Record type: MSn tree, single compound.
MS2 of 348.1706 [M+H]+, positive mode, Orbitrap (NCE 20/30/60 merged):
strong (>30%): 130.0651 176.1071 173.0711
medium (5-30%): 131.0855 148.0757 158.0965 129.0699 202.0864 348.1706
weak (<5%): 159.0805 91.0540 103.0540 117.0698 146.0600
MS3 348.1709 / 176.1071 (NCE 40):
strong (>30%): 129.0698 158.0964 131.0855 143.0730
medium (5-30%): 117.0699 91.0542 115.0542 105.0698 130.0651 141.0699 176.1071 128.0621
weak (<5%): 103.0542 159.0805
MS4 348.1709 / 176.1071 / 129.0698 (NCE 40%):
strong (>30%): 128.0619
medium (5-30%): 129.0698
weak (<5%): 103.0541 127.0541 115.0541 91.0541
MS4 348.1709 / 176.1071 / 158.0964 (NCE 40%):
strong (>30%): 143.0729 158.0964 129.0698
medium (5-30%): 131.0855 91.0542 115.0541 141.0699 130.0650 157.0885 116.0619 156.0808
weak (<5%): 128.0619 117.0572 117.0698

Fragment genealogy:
C21H22N3O2+, minus C10H8N2O gives C11H14NO+, minus CH5NO gives C10H9+
C21H22N3O2+, minus C10H8N2O gives C11H14NO+, minus H2O gives C11H12N+
- What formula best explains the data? C21H21N3O2
- Any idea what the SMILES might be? O=C(NCc1cccc2cc[nH]c12)N1CCC2(C1)OCc1ccccc12
